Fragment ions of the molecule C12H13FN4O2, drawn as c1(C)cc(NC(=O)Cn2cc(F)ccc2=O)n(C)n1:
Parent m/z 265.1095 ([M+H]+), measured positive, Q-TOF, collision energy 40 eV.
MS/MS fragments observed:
m/z       rel. int. Annotation
=============================
78.035    0.02
95.061    0.09
96.024    0.05      C5H3FN+
97.064    0.10
98.040    0.63      C5H5FN+
112.087   1.00      C5H10N3+
124.087   0.09      C6H10N3+
126.035   0.57      C6H5FNO+
138.067   0.04
154.030   0.12      C7H5FNO2+
